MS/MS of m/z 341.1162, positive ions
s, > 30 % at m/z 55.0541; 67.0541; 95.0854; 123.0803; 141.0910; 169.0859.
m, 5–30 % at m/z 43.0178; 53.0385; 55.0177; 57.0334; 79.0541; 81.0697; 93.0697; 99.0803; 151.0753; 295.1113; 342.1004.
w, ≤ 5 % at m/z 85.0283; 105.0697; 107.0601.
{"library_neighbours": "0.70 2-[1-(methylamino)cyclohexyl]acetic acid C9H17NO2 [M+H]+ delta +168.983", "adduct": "[M+H]+", "neutral_mass": "340.1093", "candidate_formulas": "C15H20N2O5S (-1.1 ppm), C9H19F3N2O8 (-1.3 ppm), C10H20F4N2O4S (+2.7 ppm), C14H18FN4O3P (-3.3 ppm); 40 CHNOPSFCl formulas within 5 ppm", "formula": "C15H20N2O5S", "precursor_ion": "C15H21N2O5S+", "fragments": "169.0859 C9H13O3+, 123.0803 C8H11O+, 95.0854 C7H11+", "rdbe": "7", "smiles": "CC1(C)CC(CCC(=O)Nc2ccc(S(N)(=O)=O)cc2)C(=O)O1", "name": "3-(5,5-dimethyl-2-oxooxolan-3-yl)-N-(4-sulfamoylphenyl)propanamide", "instrument": "Orbitrap ID-X, MSn scans merged into one pseudo-MS2", "collision_energy": "stepped or merged NCE 15/20/40/60"}
